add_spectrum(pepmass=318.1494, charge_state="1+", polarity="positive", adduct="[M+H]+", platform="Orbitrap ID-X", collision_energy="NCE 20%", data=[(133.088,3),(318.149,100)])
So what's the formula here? C18H20FNO3
SMILES: C(COc1ccc(F)cc1)NC(=O)COc1cc(C)cc(C)c1
